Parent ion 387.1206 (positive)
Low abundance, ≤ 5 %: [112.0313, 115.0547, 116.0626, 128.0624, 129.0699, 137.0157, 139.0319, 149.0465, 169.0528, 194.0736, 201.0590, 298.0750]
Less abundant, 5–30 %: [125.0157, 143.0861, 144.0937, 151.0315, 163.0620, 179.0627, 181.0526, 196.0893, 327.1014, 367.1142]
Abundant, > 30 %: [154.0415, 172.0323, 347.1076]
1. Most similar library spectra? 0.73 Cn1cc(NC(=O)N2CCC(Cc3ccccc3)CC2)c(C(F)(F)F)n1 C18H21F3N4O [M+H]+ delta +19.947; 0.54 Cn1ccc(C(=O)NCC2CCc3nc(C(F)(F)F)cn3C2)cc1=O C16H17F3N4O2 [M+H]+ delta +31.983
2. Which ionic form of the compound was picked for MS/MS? [M+H]+
3. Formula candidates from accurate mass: C17H18ClF3N4O (+3.1 ppm), C11H20ClFN6O6 (+4.2 ppm), C11H23ClF4N4O2S (-8.6 ppm); 155 CHNOPSFCl formulas within 10 ppm
4. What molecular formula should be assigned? C17H18ClF3N4O
5. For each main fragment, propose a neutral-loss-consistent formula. 347.1076 C17H17ClFN4O+; 181.0526 C9H10ClN2+; 179.0627 C11H12Cl+
6. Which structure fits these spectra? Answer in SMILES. Cn1cc(NC(=O)N2CCC(c3cccc(Cl)c3)CC2)c(C(F)(F)F)n1
7. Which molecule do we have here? 4-(3-chlorophenyl)-N-[1-methyl-3-(trifluoromethyl)-1H-pyrazol-4-yl]piperidine-1-carboxamide
8. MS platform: Bruker timsTOF Pro 2
9. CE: 40 eV
10. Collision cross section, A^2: 190.9
